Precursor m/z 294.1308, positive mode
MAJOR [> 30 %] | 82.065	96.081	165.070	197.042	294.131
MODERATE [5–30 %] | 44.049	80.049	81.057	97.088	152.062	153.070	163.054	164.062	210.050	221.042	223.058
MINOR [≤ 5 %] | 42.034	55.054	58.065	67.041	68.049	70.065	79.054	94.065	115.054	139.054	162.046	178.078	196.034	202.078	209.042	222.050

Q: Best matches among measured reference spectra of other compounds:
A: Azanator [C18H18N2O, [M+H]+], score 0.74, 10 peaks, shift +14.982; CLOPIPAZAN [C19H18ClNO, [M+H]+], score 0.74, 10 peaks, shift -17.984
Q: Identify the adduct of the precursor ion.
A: [M+H]+
Q: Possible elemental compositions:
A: C19H19NS (-1.0 ppm), C13H18F3NO3 (-1.2 ppm), C7H19F3N5O2P (+2.3 ppm), C8H16FN7O4 (-4.3 ppm); 14 CHNOPSFCl formulas within 5 ppm
Q: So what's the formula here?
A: C19H19NS
Q: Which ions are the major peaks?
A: 197.042 C13H9S+; 165.070 C13H9+; 97.088 C6H11N+; 96.081 C6H10N+; 82.065 C5H8N+
Q: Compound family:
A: 1-benzothiopyrans
Q: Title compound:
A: pimethixene
Q: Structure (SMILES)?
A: CN1CCC(=C2c3ccccc3Sc3ccccc32)CC1
Q: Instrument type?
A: Orbitrap ID-X, MSn scans merged into one pseudo-MS2
Q: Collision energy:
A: NCE 20/40/45/60 merged
